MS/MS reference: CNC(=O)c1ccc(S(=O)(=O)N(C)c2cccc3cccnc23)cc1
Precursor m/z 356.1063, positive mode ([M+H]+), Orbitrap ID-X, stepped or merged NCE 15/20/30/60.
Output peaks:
s (over 30%):
130.0650 157.0760 158.0839
m (5 to 30%):
129.0572 356.1060
